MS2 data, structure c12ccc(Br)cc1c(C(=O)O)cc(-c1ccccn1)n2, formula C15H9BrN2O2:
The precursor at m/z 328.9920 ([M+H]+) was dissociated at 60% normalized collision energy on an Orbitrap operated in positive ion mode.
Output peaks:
strong (>30%): 205.0761 [C14H9N2+] 206.0838 [C14H10N2+] 282.9868 [C14H8BrN2+] 285.0024 [C14H10BrN2+] 328.9918 [C15H10BrN2O2+]
medium (5-30%): 96.0442 102.0462 194.0837 204.0682 [C14H8N2+] 205.9600 [C9H5BrN+] 222.0788 [C14H10N2O+] 238.0737 250.0736 [C15H10N2O2+] 258.9864 300.9971 [C14H10BrN2O+] 310.9814 [C15H8BrN2O+]
